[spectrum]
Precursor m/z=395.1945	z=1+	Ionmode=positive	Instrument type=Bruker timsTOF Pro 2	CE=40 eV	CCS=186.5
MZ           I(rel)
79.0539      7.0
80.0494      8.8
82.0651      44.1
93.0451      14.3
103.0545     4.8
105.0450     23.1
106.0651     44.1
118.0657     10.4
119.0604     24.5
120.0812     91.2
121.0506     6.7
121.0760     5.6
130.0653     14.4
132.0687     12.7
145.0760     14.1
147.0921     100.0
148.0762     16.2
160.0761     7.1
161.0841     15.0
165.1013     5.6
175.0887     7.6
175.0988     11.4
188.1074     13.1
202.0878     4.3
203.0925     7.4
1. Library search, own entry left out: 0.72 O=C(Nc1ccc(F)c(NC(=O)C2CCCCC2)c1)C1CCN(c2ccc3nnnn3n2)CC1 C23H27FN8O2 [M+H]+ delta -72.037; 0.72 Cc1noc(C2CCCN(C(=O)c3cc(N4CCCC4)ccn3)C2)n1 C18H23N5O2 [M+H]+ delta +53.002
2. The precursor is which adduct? [M+H]+
3. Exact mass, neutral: 394.1866
4. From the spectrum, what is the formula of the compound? C19H22N8O2
5. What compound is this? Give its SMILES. NC(=O)CCN(C(=O)C1CCN(c2ccc3nnnn3n2)CC1)c1ccccc1
